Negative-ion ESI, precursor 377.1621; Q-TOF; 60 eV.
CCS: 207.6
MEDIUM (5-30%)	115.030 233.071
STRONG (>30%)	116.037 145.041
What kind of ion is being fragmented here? [M-H]-
Predicted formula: C21H22N4O3
Determine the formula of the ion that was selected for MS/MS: C21H21N4O3-
Molecular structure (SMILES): O=C(NC(CN1CCOCC1)c1ccccc1)c1n[nH]c2ccccc2c1=O
